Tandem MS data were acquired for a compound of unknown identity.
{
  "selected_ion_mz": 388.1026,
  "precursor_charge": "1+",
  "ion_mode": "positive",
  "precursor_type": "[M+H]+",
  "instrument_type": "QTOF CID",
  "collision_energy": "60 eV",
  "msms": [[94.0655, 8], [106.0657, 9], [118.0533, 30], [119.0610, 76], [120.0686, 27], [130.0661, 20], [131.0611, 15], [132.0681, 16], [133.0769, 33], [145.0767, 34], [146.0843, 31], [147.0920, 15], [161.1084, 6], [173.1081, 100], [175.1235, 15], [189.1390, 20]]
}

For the [M+H]+ case the neutral comes to 388.1026 - 1.0073 = 387.0953 Da.
Elemental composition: C19H22BrN3O, +1.8 ppm, RDBE 10.
Fragment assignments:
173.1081 C11H13N2+, loss of C8H10BrNO
146.0843 C9H10N2+, loss of C10H13BrNO
145.0767 C9H9N2+, loss of C10H14BrNO
133.0769 C8H9N2+, loss of C11H14BrNO
119.0610 C7H7N2+, loss of C12H16BrNO
Fragment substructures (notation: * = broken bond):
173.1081 *Nc1ccccc1N1CCCCC1
Result: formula C19H22BrN3O, SMILES O=C(CNc1ccccc1N1CCCCC1)Nc1ccccc1Br
